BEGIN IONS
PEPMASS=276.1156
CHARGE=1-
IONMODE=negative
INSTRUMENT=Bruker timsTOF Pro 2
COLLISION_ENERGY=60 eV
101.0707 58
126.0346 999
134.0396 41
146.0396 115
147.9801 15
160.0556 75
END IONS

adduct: [M-H]-
formula: C14H16FN3O2
rdbe: 8
groups: amide; benzene ring; indole; aryl fluoride
smiles: CCN(CC(N)=O)C(=O)Cc1c[nH]c2ccc(F)cc12
